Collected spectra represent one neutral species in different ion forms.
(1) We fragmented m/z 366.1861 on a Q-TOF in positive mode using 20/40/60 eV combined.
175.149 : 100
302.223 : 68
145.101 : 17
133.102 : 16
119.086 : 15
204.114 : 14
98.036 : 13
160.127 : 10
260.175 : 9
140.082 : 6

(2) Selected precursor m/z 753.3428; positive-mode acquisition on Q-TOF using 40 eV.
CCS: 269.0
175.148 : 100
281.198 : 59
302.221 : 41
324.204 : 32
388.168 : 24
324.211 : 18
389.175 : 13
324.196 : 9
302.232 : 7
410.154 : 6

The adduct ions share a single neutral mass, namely 365.1788 from 366.1861 as [M+H]+, 365.1768 from 753.3428 as [2M+Na]+.
1. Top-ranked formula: C18H27N3O3S
2. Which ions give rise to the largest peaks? from the [2M+Na]+ precursor, 175.148 C13H19+
3. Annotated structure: CCCn1c(O)nnc1S(=O)(=O)Cc1c(C)cc(C(C)(C)C)cc1C
